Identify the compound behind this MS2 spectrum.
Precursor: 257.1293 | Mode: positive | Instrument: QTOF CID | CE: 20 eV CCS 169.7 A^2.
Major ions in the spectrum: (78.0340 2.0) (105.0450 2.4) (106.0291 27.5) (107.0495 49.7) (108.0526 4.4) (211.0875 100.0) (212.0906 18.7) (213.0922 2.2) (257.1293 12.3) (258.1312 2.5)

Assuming [M+H]+, what neutral mass results? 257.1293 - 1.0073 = 256.1220 Da.
Mass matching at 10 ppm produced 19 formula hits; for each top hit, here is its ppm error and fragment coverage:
C6H18FN6O2P +2.9 ppm, 72%
C15H16N2O2 +3.3 ppm, 88%
C10H17ClN6 +6.6 ppm, 50%
C8H13FN8O +9.3 ppm, 87%
With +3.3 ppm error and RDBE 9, C15H16N2O2 fits the fragments better than the alternatives.
Fragment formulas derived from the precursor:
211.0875 C13H11N2O+, loss of ethanol (C2H6O)
107.0495 C7H7O+, loss of C8H10N2O
106.0291 C6H4NO+, loss of C9H13NO
Fragment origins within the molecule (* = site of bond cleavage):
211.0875 *Cc1ccc(NC(=O)c2ccncc2)cc1
107.0495 *OCc1ccc(*)cc1
106.0291 *C(=O)c1ccncc1
Structure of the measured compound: N-[4-(ethoxymethyl)phenyl]pyridine-4-carboxamide, C15H16N2O2, CCOCc1ccc(NC(=O)c2ccncc2)cc1.
